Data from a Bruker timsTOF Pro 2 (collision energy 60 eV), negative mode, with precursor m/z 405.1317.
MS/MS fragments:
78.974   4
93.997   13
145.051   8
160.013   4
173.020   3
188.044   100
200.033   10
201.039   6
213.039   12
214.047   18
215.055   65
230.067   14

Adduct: [M-H]-
Formula: C15H21F3N6O2S
Smiles: Cc1c(NCC2CCN(S(C)(=O)=O)CC2)nn2c(C(F)(F)F)nnc2c1C
